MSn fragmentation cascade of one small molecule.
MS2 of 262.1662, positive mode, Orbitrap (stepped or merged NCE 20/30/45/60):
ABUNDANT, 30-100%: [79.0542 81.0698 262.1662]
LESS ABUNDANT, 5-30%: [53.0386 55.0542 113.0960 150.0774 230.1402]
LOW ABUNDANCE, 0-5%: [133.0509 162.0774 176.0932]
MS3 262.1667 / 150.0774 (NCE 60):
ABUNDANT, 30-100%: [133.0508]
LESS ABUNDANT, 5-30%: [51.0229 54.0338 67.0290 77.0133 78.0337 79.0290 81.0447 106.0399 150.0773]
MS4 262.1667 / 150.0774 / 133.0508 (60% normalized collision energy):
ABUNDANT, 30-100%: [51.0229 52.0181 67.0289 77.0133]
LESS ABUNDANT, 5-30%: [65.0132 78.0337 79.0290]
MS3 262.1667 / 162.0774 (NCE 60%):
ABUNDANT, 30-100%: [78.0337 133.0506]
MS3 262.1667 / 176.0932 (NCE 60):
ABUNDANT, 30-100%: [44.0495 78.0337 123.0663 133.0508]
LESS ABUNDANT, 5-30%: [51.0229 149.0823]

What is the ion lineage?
C13H20N5O+, minus C7H12O gives C6H8N5+, minus H3N gives C6H5N4+
C13H20N5O+, minus C6H12O gives C7H8N5+
C13H20N5O+, minus C5H10O gives C8H10N5+
Q: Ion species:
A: [M+H]+
Q: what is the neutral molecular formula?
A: C13H19N5O
Q: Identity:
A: N-(3-methoxy-2,2-dimethylcyclobutyl)-1-methyl-1H-pyrazolo[3,4-d]pyrimidin-4-amine
Q: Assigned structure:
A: COC1CC(Nc2ncnc3c2cnn3C)C1(C)C
